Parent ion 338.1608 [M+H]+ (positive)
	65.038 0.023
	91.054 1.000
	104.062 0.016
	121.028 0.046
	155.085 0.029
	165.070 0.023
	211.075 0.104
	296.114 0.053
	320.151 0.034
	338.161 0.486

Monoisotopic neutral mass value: 337.1539. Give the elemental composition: C18H19N5O2. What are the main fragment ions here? 296.114 C15H14N5O2+, 211.075 C14H11O2+, 91.054 C7H7+. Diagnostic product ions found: 91.054 = benzyl/tropylium. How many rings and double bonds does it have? 12. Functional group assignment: amide, benzene ring. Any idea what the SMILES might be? CCCn1nnc(NC(=O)c2cccc(OCc3ccccc3)c2)n1. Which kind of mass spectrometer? Orbitrap ID-X. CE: NCE 20/30/60 merged.
